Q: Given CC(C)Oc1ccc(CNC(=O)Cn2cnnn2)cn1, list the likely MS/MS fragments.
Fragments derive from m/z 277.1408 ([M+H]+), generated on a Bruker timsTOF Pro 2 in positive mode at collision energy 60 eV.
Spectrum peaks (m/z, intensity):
{"mz": [78.035,80.051,90.035,91.042,95.037,105.046,108.045,123.056,151.049], "intensity": [13,100,4,4,4,6,69,7,3]}
